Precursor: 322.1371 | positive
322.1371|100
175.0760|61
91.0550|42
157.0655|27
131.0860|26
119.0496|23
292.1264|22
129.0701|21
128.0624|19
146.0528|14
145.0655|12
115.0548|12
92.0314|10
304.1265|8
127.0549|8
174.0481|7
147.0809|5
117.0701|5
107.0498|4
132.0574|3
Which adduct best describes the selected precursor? [M+H]+
Formula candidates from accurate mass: C8H19ClF3N7O (+2.0 ppm), C16H17F2N3O2 (+2.9 ppm), C8H22ClF2N7S (-4.9 ppm); 41 CHNOPSFCl formulas within 10 ppm
Candidate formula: C16H17F2N3O2
Which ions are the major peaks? 175.0760 C11H11O2+; 131.0860 C10H11+; 119.0496 C8H7O+
What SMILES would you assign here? O=C(Nc1cnn(CC(F)F)c1)c1cccc(C2CCOC2)c1
Identify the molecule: N-[1-(2,2-difluoroethyl)-1H-pyrazol-4-yl]-3-(oxolan-3-yl)benzamide
Which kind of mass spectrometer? Bruker timsTOF Pro 2
Energy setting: 20/40/60 eV combined
Collision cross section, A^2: 181.3
